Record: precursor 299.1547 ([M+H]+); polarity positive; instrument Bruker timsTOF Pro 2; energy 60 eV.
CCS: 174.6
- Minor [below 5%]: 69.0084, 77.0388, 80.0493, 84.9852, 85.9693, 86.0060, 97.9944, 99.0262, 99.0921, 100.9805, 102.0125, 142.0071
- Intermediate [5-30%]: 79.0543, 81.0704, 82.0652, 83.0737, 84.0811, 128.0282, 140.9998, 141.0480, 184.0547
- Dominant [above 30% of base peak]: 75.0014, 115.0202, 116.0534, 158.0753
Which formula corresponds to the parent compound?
C13H22N4O2S
Substructures:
alcohol, urea
Which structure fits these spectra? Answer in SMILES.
n1nc(NC(=O)NC2(CO)CCCC2)sc1CCCC
